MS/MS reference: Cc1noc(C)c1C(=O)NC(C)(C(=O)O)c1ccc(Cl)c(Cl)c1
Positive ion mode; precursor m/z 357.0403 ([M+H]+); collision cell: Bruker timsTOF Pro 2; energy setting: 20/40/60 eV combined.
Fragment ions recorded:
- large: 357.0408 [C15H15Cl2N2O4+] 124.0401 [C6H6NO2+]
- medium: 311.0351 [C14H13Cl2N2O2+] 216.9848 141.0642 170.9773 [C8H5Cl2+] 136.0097 [C8H5Cl+] 202.0633
CCS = 185.1
